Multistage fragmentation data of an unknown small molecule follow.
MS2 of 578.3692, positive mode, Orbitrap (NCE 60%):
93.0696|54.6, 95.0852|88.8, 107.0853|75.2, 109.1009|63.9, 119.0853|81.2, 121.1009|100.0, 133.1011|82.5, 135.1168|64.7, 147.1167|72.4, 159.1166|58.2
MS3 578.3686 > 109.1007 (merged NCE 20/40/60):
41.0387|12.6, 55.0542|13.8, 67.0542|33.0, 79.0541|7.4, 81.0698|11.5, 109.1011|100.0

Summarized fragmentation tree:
C32H52NO8+ -(C24H39NO8)-> C8H13+
Adduct	[M+NH4]+
Formula	C32H48O8
Class	Prenol lipids / Triterpenoids
Smiles	C1(=O)CCC(C)(C2CCC3(C)C2C(OC(C)=O)CC2C4(C)CCC(OC(=O)CC(=O)O)C(C)(C)C4CCC23C)O1
Reported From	Betula pendula
